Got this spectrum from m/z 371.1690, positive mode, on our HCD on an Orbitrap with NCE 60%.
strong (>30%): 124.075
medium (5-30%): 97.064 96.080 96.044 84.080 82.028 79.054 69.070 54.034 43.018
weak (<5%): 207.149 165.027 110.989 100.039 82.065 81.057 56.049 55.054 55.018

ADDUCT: [M+H]+
FORMULA: C17H21F3N4O2
PRECURSOR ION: C17H22F3N4O2+
FRAGMENTS: 124.075 C7H10NO+, 96.080 C6H10N+, 96.044 C5H6NO+, 84.080 C5H10N+, 82.028 C4H4NO+
DIAGNOSTIC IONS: 84.080 = tetrahydropyridinium (piperidine type)
SMILES: CC(C)c1ocnc1CN1CCC(Oc2nccc(C(F)(F)F)n2)CC1
